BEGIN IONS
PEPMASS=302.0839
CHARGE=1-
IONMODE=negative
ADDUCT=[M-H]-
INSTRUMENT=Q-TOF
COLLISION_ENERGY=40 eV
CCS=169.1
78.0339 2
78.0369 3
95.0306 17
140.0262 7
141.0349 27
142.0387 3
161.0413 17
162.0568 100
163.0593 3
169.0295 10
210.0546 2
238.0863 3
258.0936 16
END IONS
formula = C16H14FNO4
name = 1-[5-(2-fluorophenyl)furan-2-carbonyl]pyrrolidine-2-carboxylic acid
smiles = O=C(O)C1CCCN1C(=O)c1ccc(-c2ccccc2F)o1
